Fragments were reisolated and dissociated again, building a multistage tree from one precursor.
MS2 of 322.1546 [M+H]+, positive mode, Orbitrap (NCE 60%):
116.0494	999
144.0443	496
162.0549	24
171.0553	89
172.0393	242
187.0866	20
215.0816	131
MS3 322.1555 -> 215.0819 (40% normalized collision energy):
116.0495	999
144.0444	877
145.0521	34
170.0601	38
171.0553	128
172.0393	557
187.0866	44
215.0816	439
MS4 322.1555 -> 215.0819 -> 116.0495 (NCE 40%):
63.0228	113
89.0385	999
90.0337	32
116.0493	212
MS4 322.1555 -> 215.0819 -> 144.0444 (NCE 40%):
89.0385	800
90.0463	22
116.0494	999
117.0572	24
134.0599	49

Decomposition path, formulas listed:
C19H20N3O2+ -(C7H9N)-> C12H11N2O2+ -(C4H5NO2)-> C8H6N+
C19H20N3O2+ -(C7H9N)-> C12H11N2O2+ -(C3H5NO)-> C9H6NO+
Formula: C19H19N3O2
Smiles: c1ccccc1N(C)CCNC(=O)c1cc(=O)[nH]c2ccccc12
